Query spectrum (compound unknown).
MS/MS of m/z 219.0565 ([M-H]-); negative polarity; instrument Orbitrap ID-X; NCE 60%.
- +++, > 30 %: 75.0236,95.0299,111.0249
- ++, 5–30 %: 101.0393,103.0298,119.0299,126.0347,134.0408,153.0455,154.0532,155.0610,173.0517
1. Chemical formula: C11H9FN2O2
2. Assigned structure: Cn1cncc1-c1cc(F)ccc1C(=O)O
